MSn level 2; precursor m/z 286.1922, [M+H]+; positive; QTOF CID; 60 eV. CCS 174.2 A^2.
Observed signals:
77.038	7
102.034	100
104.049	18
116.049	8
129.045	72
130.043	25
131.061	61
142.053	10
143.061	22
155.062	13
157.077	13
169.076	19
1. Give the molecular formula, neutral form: C17H23N3O
2. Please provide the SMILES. CC1CN(C2CCN(c3ccc(C#N)cc3)CC2)CCO1
